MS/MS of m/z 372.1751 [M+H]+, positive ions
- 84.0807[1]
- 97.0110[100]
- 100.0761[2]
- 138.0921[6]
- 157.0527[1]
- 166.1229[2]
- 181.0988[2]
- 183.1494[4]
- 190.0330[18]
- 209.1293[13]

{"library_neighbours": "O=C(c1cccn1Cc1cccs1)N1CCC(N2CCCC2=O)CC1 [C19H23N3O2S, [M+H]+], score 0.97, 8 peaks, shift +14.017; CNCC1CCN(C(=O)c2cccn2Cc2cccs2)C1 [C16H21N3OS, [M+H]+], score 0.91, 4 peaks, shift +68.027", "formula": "C20H25N3O2S", "smiles": "O=C(c1cccn1Cc1cccs1)N1CCC(N2CCCCC2=O)CC1", "instrument": "Bruker timsTOF Pro 2", "collision_energy": "40 eV", "ccs": "186.9"}
